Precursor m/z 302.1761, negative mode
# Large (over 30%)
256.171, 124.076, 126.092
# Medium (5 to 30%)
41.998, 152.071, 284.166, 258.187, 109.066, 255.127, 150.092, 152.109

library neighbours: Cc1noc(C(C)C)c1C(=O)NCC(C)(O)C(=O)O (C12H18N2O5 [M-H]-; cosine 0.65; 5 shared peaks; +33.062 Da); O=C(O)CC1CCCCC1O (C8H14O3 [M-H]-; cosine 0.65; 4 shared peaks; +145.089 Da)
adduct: [M-H]-
formula: C18H25NO3
name: 2-[(4-phenylbutan-2-yl)carbamoyl]cyclohexanecarboxylic acid
smiles: CC(CCc1ccccc1)NC(=O)C1CCCCC1C(=O)O
instrument: Orbitrap ID-X
collision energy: 60% (normalized)
